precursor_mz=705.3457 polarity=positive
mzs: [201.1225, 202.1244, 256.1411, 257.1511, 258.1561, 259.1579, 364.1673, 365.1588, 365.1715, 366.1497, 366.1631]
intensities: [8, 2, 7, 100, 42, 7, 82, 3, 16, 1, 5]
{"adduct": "[2M+Na]+", "formula": "C16H27N3O3S", "smiles": "C1CCCC(Cc2cc(NC(=O)C(C)S(=O)(=O)C(C)C)[nH]n2)C1", "instrument": "Bruker timsTOF Pro 2", "collision_energy": "60 eV", "ccs": "256.7"}
